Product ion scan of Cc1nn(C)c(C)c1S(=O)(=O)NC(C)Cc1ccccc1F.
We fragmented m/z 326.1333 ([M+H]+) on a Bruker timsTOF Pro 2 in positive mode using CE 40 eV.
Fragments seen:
big peaks (over 30%): 109.0458 [C7H6F+], 109.0769, 110.0847 [C6H10N2+], 111.0924 [C6H11N2+], 173.0388, 190.0653
mid-size peaks (5 to 30%): 125.0717, 155.0283, 326.1342 [C15H21FN3O2S+]
small peaks (up to 5%): 82.0663, 95.0617, 137.0770 [C9H10F+]
CCS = 165.0
